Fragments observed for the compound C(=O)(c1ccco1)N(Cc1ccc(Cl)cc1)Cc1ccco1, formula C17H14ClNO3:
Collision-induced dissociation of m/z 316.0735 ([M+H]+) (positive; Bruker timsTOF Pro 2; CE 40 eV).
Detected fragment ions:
81.034 100
125.016 91
95.013 14
89.039 3
Ion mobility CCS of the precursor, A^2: 169.7
